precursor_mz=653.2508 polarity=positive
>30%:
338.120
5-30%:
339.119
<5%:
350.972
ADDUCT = [2M+Na]+
FORMULA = C18H21NO2S
FRAGMENTS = 338.120 C18H21NNaO2S+
INSTRUMENT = Bruker timsTOF Pro 2
COLLISION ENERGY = 20 eV
CCS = 247.8
